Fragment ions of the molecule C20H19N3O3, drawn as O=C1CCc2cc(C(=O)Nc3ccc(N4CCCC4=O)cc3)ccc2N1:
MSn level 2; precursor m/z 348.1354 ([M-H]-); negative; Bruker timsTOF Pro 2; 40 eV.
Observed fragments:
m/z 146.062, 1.00 | 348.136, 0.48 | 173.072, 0.26 | 201.067, 0.24 | 157.039, 0.03 | 346.120, 0.02 | 183.057, 0.02
Ion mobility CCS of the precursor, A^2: 198.2
